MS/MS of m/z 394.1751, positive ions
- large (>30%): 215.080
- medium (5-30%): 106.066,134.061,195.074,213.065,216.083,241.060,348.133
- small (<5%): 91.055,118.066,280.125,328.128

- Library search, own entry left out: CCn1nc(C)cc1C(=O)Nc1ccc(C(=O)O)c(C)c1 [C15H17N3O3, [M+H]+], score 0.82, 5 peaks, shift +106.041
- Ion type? [M+H]+
- Calc. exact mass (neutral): 393.1664
- Formula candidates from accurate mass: C11H24F4N7O2P (+3.3 ppm), C20H22F3N3O2 (+3.6 ppm), C23H21F2N3O (+6.5 ppm), C20H28ClN3OS (+9.3 ppm); 100 CHNOPSFCl formulas within 10 ppm
- What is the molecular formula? C20H22F3N3O2
- What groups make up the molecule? amide; benzene ring; pyrimidine; trifluoromethyl
- Tentative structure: CCOCc1cccc(NC(=O)C2CCc3nc(C)nc(C(F)(F)F)c3C2)c1
- Instrument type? Bruker timsTOF Pro 2
- Which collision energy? 40 eV
- CCS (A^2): 196.5
